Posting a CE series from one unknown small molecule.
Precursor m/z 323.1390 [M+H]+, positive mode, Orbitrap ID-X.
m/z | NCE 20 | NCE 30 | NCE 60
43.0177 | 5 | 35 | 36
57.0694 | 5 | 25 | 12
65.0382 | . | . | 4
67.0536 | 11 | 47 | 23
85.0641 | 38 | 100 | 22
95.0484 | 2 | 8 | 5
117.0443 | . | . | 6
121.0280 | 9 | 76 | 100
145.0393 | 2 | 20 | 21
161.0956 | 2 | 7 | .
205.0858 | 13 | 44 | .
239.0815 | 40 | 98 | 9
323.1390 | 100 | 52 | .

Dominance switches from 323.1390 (C19H19N2O3+) to 121.0280 (C7H5O2+) across the collision energy range.
Question: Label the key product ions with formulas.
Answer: 239.0815 C14H11N2O2+, 205.0858 C12H13O3+, 145.0393 C8H5N2O+, 121.0280 C7H5O2+, 85.0641 C5H9O+, 67.0536 C5H7+, 57.0694 C4H9+, 43.0177 C2H3O+
Question: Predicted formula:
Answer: C19H18N2O3
Question: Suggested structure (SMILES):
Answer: N#Cc1ccccc1NC(=O)c1ccc(OCC2CCCO2)cc1
